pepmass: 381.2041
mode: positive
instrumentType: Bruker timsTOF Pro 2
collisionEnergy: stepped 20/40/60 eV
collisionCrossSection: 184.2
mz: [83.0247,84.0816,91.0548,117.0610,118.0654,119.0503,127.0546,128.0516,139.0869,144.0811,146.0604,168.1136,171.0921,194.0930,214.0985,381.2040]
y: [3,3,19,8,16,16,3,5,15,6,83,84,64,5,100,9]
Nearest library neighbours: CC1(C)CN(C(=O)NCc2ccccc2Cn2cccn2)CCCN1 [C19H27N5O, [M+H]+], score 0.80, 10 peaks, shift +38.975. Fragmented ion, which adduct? [M+H]+. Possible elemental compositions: C20H24N6O2 (+2.0 ppm), C17H28ClF3N4 (+3.6 ppm), C19H34ClFO2S (+4.3 ppm), C11H27F3N6O5 (-7.0 ppm), C20H26F6 (+7.8 ppm); 62 CHNOPSFCl formulas within 10 ppm. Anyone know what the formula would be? C20H24N6O2. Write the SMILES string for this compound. Cc1noc(C2CCCN(C(=O)NCc3ccccc3Cn3cccn3)C2)n1.
